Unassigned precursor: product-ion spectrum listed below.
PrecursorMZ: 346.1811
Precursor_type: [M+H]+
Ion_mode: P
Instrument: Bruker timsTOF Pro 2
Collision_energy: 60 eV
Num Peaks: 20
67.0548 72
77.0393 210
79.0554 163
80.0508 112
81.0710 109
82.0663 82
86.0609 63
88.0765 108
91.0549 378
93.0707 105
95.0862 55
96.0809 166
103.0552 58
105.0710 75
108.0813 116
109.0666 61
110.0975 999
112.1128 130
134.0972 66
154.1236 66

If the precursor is [M+H]+, then M = 346.1811 - 1.0073 = 345.1738 Da.
formula_candidates=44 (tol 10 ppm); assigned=C15H27N3O4S; error=+4.6 ppm; rdbe=4
Can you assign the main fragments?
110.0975 C7H12N+, loss of C8H16N2O4S
96.0809 C6H10N+, loss of C9H18N2O4S
91.0549 C7H7+, loss of C8H21N3O4S
79.0554 C6H7+, loss of C9H21N3O4S
77.0393 C6H5+, loss of C9H23N3O4S
The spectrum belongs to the C15H27N3O4S compound COCCN(CCC#N)S(=O)(=O)N1CCCC2(CCOCC2)C1.
